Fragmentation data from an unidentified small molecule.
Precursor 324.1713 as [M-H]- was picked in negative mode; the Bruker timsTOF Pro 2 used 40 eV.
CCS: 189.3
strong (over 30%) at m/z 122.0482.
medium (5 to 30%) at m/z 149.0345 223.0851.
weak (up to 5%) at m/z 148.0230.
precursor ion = C19H22N3O2-
fragments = 149.0345 C7H5N2O2-; 122.0482 C6H6N2O-
formula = C19H23N3O2
groups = methoxy, urea, benzene ring, pyridine, pyrrolidine
smiles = COc1ccc(NC(=O)N2CC(c3ccccc3)CC2C)c(C)n1
name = N-(6-methoxy-2-methylpyridin-3-yl)-2-methyl-4-phenylpyrrolidine-1-carboxamide
